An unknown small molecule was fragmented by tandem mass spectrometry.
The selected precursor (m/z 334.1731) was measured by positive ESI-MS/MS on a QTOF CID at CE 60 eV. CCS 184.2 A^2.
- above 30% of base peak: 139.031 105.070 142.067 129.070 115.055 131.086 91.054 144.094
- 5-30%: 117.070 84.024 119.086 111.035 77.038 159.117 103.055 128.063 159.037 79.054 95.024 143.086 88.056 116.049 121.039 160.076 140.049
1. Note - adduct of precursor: [M+H]+
2. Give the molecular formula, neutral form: C18H21F2N3O
3. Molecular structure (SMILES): Cc1ccc(C2CC(C)N(C(=O)c3ccnn3CC(F)F)C2)cc1
4. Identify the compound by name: 1-(2,2-difluoroethyl)-5-[2-methyl-4-(4-methylphenyl)pyrrolidine-1-carbonyl]-1H-pyrazole
